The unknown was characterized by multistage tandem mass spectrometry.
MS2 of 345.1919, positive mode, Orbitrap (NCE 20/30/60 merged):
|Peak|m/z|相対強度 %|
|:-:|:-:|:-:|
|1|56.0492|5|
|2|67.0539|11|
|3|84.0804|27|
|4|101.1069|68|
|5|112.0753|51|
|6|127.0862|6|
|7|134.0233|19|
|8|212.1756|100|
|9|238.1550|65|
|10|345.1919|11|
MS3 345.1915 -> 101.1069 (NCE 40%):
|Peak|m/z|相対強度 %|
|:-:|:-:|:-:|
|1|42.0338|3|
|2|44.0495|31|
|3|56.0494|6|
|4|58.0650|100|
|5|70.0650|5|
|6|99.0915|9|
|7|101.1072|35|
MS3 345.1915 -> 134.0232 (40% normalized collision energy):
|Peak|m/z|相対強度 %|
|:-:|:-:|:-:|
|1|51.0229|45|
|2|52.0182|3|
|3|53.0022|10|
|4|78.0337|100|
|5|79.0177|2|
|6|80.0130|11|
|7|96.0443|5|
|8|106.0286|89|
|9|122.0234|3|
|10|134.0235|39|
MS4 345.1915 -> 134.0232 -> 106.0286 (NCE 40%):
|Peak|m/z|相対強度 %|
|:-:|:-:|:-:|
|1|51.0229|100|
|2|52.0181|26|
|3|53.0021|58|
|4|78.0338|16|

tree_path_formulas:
C18H25N4O3+ -(C13H12N2O3)-> C5H13N2+
C18H25N4O3+ -(C11H21N3O)-> C7H4NO2+ -(CO)-> C6H4NO+
1. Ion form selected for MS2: [M+H]+
2. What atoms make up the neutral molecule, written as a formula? C18H24N4O3
3. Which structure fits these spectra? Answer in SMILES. CN1CCN(C(=O)C2CCN(C(=O)c3cc4occc4[nH]3)CC2)CC1
